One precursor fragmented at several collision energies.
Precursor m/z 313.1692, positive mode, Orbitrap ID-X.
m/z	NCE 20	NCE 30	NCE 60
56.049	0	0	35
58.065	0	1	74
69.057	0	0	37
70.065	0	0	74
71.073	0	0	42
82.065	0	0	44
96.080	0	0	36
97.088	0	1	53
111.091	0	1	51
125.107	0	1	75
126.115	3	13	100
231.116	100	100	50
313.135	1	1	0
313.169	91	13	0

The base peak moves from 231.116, C10H19N2O2S+, at the lowest energy to 126.115, C7H14N2+, at the highest.
- The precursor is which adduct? [M+H]+
- Top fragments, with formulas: 231.116 C10H19N2O2S+, 126.115 C7H14N2+, 125.107 C7H13N2+, 111.091 C6H11N2+, 97.088 C6H11N+, 96.080 C6H10N+, 82.065 C5H8N+, 71.073 C4H9N+
- Formula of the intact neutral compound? C14H24N4O2S
- What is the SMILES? Cc1cnn(CCN2CCCN(S(=O)(=O)C3CC3)CC2)c1
